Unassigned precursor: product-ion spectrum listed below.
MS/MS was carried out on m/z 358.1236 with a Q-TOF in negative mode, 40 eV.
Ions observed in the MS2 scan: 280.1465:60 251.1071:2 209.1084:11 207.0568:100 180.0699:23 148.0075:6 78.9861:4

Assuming [M-H]-, what neutral mass results? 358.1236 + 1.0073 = 359.1309 Da.
Mass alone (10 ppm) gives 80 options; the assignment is C18H21N3O3S, error +1.4 ppm, RDBE 10.
Identify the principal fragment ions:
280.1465 C17H18N3O-, loss of CH2O2S
209.1084 C14H13N2-, loss of C4H7NO3S
207.0568 C13H7N2O-, loss of C5H13NO2S
148.0075 C4H6NO3S-, loss of C14H14N2
78.9861 CH3O2S-, loss of C17H17N3O
Fragment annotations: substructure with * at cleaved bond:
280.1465 *N(C)CC(=O)Nc1ccc2c(c1)c1ccccc1n2CC
209.1084 *Nc1ccc2c(c1)c1ccccc1n2CC
207.0568 *C(=O)Nc1ccc2c(c1)c1ccccc1n2*
148.0075 *C(=O)CN(C)S(C)(=O)=O
Compound: O=S(C)(=O)N(C)CC(=O)Nc1ccc2c(c1)c1ccccc1n2CC; Formula: C18H21N3O3S
